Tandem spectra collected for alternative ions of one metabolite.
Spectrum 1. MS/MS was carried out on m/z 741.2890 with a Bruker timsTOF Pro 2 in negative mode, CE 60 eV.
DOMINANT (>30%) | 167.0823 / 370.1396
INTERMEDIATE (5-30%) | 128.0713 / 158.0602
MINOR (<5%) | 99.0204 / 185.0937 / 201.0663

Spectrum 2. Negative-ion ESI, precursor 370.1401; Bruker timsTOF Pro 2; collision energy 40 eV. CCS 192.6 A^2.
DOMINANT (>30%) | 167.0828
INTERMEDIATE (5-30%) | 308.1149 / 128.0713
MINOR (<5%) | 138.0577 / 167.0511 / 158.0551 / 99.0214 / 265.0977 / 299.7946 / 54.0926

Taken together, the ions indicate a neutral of 371.1481 from 741.2890 as [2M-H]-, 371.1474 from 370.1401 as [M-H]-.
formula: C19H21N3O5
fragments: from the [2M-H]- precursor, 370.1396 C19H20N3O5-, 128.0713 C6H10NO2-
smiles: O=C(O)C1CCCN(C(=O)Cn2c(=O)ccn(Cc3ccccc3)c2=O)C1
name: 1-[2-(3-benzyl-2,6-dioxo-1,2,3,6-tetrahydropyrimidin-1-yl)acetyl]piperidine-3-carboxylic acid
